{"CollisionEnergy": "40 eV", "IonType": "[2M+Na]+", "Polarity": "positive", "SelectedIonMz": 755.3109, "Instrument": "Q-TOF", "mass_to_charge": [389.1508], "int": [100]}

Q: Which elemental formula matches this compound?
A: C18H26N2O4S
Q: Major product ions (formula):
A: 389.1508 C18H26N2NaO4S+
